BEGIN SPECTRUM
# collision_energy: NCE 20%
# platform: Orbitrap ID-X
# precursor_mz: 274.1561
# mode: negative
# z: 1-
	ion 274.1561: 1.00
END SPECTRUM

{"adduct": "[M-H]-", "neutral_mass": "275.1634", "formula": "C15H21N3O2", "rdbe": "7"}
